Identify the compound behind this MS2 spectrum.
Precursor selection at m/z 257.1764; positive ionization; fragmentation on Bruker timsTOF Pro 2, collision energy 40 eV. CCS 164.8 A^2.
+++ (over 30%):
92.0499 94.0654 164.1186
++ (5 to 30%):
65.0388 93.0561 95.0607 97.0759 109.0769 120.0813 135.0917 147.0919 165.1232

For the [M+H]+ case the neutral comes to 257.1764 - 1.0073 = 256.1691 Da.
The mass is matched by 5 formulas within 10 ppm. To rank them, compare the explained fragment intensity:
C15H20N4 +1.3 ppm, 92%
C12H21FN4O -3.2 ppm, 88%
C14H25ClN2 -5.9 ppm, 31%
The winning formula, C15H20N4, shows a +1.3 ppm deviation and RDBE 8.
With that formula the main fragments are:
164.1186 C9H14N3+, loss of C6H7N
147.0919 C9H11N2+, loss of C6H10N2
135.0917 C8H11N2+, loss of C7H10N2
120.0813 C8H10N+, loss of C7H11N3
109.0769 C6H9N2+, loss of C9H12N2
97.0759 C5H9N2+, loss of C10H12N2
95.0607 C5H7N2+, loss of C10H14N2
94.0654 C6H8N+, loss of C9H13N3
92.0499 C6H6N+, loss of C9H15N3
Each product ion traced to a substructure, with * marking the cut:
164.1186 *N1CCCC(c2cc(C)[nH]n2)C1
97.0759 *C(*)c1cc(C)[nH]n1
95.0607 *C(*)c1cc(C)[nH]n1
94.0654 *Cc1cccnc1
Best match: Cc1cc(C2CCCN(Cc3cccnc3)C2)n[nH]1 [C15H20N4]
